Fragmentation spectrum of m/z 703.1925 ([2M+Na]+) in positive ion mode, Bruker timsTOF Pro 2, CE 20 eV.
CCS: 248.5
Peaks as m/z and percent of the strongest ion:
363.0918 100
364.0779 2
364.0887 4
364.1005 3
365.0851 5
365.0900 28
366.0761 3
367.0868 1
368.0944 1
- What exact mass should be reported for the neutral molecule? 340.1012
- Suggest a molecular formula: C16H21ClN2O2S
